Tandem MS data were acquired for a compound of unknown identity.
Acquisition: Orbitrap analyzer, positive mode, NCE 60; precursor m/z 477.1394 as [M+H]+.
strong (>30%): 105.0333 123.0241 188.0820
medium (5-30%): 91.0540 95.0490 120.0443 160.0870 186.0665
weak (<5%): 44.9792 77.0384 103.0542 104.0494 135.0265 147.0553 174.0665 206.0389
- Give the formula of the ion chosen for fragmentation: C25H22FN4O3S+
- Identify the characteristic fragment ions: 105.0333 = benzoyl, 77.0384 = phenyl
- Chemical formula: C25H21FN4O3S
- Which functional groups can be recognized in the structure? amide, ketone, methoxy, thioether, benzene ring, aryl fluoride
- Canonical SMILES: COc1ccccc1-n1c(CNC(=O)c2ccccc2F)nnc1SCC(=O)c1ccccc1
